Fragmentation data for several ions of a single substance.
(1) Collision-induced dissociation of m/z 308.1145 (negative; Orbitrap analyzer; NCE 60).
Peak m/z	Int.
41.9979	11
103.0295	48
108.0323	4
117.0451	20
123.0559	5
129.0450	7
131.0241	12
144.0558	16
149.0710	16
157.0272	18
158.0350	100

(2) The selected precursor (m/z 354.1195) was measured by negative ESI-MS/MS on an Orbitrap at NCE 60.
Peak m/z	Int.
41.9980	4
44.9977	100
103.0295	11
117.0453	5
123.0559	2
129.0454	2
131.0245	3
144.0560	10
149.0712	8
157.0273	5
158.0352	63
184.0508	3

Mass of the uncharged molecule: 309.1218 from 308.1145 as [M-H]-, 309.1213 from 354.1195 as [M+HCOO]-.
formula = C16H15N5O2
fragments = from the [M+HCOO]- precursor, 158.0352 C8H4N3O-, 149.0712 C8H9N2O-, 144.0560 C8H6N3-, 117.0453 C7H5N2-, 103.0295 C6H3N2-
smiles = COc1cc(N2CCN(c3ccc(C#N)cn3)CC2=O)ccn1
